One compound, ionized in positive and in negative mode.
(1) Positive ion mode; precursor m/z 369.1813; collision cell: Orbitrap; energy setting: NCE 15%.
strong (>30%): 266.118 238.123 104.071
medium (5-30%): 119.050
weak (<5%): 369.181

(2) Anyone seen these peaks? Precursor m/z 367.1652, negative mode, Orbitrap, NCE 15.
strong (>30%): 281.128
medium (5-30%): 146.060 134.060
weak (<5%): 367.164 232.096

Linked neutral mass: 368.1740 from 369.1813 as [M+H]+, 368.1725 from 367.1652 as [M-H]-
Q: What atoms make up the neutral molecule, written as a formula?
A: C21H24N2O4
Q: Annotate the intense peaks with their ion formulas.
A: from the [M-H]- precursor, 281.128 C17H17N2O2-, 146.060 C9H8NO-, 134.060 C8H8NO-
Q: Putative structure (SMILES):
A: COC(=O)CCNC(=O)C(Cc1ccccc1)NC(=O)c1ccc(C)cc1
